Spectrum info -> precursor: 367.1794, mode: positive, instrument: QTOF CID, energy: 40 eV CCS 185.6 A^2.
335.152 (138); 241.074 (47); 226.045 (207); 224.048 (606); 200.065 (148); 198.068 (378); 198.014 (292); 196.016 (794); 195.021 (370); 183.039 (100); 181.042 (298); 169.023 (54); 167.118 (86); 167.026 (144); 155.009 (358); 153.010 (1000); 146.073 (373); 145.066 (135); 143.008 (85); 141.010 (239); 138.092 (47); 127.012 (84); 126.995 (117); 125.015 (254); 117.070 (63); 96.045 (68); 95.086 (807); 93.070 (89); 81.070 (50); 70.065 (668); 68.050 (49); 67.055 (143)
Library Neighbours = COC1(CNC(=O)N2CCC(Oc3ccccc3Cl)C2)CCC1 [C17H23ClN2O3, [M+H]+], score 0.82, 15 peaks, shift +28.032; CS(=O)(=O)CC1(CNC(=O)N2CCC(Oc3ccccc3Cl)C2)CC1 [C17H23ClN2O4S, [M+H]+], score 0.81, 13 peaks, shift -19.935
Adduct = [M+H]+
Formula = C19H27ClN2O3
Smiles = COCCC1(CNC(=O)N2CCC(Oc3ccccc3Cl)C2)CCC1
